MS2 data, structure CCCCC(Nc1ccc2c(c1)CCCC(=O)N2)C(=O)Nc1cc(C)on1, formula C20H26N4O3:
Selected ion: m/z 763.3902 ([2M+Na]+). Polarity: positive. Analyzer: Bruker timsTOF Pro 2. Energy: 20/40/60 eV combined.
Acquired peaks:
mz 157.0730 intens 10 [C8H10N2Na+] / mz 393.1904 intens 100 [C20H26N4NaO3+]
Ion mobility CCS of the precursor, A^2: 285.6
